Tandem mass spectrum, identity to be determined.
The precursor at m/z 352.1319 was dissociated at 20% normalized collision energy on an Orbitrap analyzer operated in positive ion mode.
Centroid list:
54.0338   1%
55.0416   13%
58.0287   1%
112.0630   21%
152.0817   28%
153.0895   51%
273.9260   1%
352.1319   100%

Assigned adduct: [M+H]+. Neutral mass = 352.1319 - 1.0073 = 351.1246 Da.
Mass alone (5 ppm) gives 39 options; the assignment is C16H21N3O4S, error -1.9 ppm, RDBE 8.
Working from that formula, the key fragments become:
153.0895 C7H11N3O+, loss of C9H11O3S
152.0817 C7H10N3O+, loss of C9H12O3S
112.0630 C5H8N2O+, loss of C11H14NO3S
The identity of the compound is CCOc1ccc(S(=O)(=O)N2CCOc3c2c(C)nn3C)cc1C, formula C16H21N3O4S.
